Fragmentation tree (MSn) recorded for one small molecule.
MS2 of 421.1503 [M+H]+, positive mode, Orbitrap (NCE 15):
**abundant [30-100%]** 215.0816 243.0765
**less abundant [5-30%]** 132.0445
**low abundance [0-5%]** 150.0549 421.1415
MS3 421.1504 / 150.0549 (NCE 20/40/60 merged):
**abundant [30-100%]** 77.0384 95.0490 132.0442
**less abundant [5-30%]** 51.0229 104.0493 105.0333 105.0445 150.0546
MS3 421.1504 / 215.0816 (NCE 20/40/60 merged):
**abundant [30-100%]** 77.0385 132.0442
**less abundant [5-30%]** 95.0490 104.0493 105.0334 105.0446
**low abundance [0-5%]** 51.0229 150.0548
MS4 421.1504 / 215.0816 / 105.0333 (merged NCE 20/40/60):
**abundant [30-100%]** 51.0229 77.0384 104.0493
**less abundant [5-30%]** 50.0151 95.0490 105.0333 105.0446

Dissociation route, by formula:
C22H21N4O5+, minus C10H10N2O3 gives C12H11N2O2+, minus C5H6N2O gives C7H5O+
1. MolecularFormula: C22H20N4O5
2. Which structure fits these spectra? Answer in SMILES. COc1ccc(OC)c(-c2noc(Cn3c(=O)n(C4CC4)c(=O)c4ccccc43)n2)c1
